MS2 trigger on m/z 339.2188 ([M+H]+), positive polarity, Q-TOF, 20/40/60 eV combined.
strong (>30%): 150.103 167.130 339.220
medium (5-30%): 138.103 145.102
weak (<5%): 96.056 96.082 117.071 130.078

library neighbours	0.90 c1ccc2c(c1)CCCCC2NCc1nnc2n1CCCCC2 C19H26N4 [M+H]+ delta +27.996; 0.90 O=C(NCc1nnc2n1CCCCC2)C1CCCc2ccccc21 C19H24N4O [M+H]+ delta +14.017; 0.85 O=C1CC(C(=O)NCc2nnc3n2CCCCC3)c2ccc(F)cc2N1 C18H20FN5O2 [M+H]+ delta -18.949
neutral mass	338.2107
formula	C20H26N4O
fragments	167.130 C8H15N4+; 150.103 C8H12N3+; 138.103 C7H12N3+
smiles	O=C(Cc1ccc2c(c1)CCCC2)NCc1nnc2n1CCCCC2
